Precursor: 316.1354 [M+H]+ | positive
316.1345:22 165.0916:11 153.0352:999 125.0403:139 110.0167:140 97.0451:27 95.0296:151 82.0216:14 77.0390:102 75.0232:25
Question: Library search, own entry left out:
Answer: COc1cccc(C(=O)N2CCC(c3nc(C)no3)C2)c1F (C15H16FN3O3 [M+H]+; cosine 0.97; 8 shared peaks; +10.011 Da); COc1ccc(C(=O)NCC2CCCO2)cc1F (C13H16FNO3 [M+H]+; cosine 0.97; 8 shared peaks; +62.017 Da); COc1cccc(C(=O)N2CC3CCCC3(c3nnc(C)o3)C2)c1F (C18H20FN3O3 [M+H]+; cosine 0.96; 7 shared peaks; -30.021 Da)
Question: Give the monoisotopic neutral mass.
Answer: 315.1271
Question: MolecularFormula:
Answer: C18H18FNO3
Question: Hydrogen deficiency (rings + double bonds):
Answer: 10
Question: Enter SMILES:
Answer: COc1cccc(C2(NC(=O)c3cccc(OC)c3F)CC2)c1
Question: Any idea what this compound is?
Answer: 2-fluoro-3-methoxy-N-[1-(3-methoxyphenyl)cyclopropyl]benzamide
Question: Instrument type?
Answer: Bruker timsTOF Pro 2
Question: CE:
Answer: stepped 20/40/60 eV
Question: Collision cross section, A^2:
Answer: 172.6
